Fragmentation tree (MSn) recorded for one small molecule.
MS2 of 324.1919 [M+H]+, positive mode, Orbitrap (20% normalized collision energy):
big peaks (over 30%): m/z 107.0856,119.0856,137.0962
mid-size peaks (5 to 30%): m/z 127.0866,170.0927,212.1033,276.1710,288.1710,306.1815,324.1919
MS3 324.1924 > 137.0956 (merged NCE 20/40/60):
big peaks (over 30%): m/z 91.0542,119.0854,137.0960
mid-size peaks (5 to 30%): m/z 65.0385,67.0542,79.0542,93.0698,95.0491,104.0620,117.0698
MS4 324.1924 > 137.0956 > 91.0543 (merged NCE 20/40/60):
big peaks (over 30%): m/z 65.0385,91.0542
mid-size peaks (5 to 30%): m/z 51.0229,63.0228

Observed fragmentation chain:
C16H26N3O4+ -(C7H13N3O3)-> C9H13O+ -(C2H6O)-> C7H7+
State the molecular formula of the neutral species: C16H25N3O4. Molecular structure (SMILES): CC(C)(C)c1nnc(C(=O)NCC2CCC3(CCOCC3)O2)o1.
